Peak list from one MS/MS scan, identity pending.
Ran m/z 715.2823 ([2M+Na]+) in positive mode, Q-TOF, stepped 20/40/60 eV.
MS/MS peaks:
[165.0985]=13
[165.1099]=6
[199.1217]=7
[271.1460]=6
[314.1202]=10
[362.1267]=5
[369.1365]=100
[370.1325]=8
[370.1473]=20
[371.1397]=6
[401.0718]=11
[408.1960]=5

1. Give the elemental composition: C17H22N4O2S
2. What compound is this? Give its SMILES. CCc1ccc2nc(NC(=O)N3CCC(CC(N)=O)CC3)sc2c1
3. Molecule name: 4-(carbamoylmethyl)-N-(6-ethyl-1,3-benzothiazol-2-yl)piperidine-1-carboxamide
